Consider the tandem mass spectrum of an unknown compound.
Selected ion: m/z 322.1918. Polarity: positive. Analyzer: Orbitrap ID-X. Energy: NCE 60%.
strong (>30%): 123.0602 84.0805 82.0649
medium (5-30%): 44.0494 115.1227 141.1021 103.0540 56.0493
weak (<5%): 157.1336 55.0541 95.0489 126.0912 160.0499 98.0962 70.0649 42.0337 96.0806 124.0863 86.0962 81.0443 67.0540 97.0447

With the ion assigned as [M+H]+, the free molecule has mass 322.1918 - 1.0073 = 321.1845.
9 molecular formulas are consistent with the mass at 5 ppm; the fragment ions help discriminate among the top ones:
C17H24FN3O2 -2.3 ppm, 100%
C10H21F2N9O +2.5 ppm, 96%
C10H24FN9S -4.4 ppm, 90%
Preferred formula C17H24FN3O2 -- -2.3 ppm, RDBE 7, strongest fragment support.
Assign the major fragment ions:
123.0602 C8H8F+, loss of C9H17N3O2
115.1227 C6H15N2+, loss of C11H10FNO2
84.0805 C5H10N+, loss of C12H15FN2O2
82.0649 C5H8N+, loss of C12H17FN2O2
44.0494 C2H6N+, loss of C15H19FN2O2
Give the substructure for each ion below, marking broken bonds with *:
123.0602 *Cc1ccc(F)c(C)c1
115.1227 *N(C)CC1CCN(*)C1
84.0805 *CC1CCN(*)C1
82.0649 *CC1CCN(*)C1
It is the C17H24FN3O2 compound drawn as c1(CNC(=O)N(C)CC2CCN(C(C)=O)C2)ccc(F)c(C)c1.
